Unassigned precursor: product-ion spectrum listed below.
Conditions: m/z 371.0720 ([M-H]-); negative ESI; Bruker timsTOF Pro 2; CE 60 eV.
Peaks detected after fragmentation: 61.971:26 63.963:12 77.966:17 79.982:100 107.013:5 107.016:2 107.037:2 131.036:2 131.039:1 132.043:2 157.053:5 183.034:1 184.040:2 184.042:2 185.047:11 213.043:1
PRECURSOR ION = C18H15N2O5S-
FORMULA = C18H16N2O5S
SMILES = Cc1oc(C(=O)Nc2ccc(Oc3ccccc3)cc2)cc1S(N)(=O)=O
